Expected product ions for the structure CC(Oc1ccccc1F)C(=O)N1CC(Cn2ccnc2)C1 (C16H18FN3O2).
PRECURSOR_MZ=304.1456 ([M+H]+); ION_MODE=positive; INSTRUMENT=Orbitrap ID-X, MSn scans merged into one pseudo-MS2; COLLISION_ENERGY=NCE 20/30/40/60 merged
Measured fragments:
m/z 53.039, rel_int 0.07, assignment C4H5+;
m/z 68.049, rel_int 0.22, assignment C4H6N+;
m/z 69.044, rel_int 0.09, assignment C3H5N2+;
m/z 69.057, rel_int 0.16, assignment C4H7N+;
m/z 70.065, rel_int 0.09, assignment C4H8N+;
m/z 75.023, rel_int 0.05, assignment C6H3+;
m/z 80.049, rel_int 0.08, assignment C5H6N+;
m/z 81.045, rel_int 0.06, assignment C4H5N2+;
m/z 82.052, rel_int 0.14, assignment C4H6N2+;
m/z 91.054, rel_int 0.06, assignment C7H7+;
m/z 107.060, rel_int 0.69, assignment C6H7N2+;
m/z 109.076, rel_int 0.22, assignment C6H9N2+;
m/z 139.055, rel_int 0.08, assignment C8H8FO+;
m/z 192.113, rel_int 0.09, assignment C10H14N3O+;
m/z 193.121, rel_int 0.35, assignment C10H15N3O+;
m/z 304.145, rel_int 1.00, assignment C16H19FN3O2+
